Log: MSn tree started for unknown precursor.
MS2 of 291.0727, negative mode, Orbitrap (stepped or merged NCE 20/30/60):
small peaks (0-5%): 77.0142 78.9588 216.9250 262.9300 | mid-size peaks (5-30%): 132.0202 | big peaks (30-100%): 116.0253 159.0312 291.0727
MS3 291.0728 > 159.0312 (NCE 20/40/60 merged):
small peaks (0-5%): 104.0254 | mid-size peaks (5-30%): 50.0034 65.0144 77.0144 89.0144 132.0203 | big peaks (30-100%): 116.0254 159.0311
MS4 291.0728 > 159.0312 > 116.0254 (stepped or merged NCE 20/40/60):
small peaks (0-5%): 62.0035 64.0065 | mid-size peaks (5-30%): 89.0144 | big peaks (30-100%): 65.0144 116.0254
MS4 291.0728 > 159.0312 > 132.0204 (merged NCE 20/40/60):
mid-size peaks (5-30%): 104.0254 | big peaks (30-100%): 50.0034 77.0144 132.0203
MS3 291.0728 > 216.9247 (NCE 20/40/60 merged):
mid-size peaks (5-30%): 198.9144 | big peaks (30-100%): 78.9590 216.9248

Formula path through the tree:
C12H11N4O5- -(C5H8O4)-> C7H3N4O- -(CHNO)-> C6H2N3-
C12H11N4O5- -(C5H8O4)-> C7H3N4O- -(CHN)-> C6H2N3O-
How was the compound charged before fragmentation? [M-H]-
Formula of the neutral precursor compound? C12H12N4O5
What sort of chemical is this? Nucleosides, nucleotides, and analogues > Pyrrolopyrimidine nucleosides and nucleotides
Write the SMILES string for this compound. N#Cc1cn(C2OC(CO)C(O)C2O)c2nc[nH]c(=O)c12
Q: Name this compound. Jaspamycin
